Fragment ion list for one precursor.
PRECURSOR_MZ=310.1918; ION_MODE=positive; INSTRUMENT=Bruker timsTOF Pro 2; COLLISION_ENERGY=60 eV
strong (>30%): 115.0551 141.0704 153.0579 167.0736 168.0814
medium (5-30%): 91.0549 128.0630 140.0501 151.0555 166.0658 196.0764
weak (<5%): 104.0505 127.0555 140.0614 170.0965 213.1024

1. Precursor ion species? [M+H]+
2. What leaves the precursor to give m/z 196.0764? C6H14N2
3. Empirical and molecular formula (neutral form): C19H23N3O
4. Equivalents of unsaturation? 10
5. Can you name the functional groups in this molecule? amide, secondary amine, benzene ring, pyridine, piperidine
6. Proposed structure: Cc1nc(-c2ccccc2)ccc1C(=O)NC1CCNCC1C
7. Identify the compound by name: 2-methyl-N-(3-methylpiperidin-4-yl)-6-phenylpyridine-3-carboxamide
